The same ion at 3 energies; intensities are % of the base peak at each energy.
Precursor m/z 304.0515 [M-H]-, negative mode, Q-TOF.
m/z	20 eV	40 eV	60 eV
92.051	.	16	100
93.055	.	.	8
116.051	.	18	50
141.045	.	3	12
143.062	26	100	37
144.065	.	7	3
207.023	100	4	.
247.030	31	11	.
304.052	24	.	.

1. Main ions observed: 207.023 C9H7N2O2S-; 143.062 C9H7N2-
2. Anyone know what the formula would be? C12H11N5O3S
3. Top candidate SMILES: Cc1nc(NS(=O)(=O)c2cnn(-c3ccccc3)c2)no1
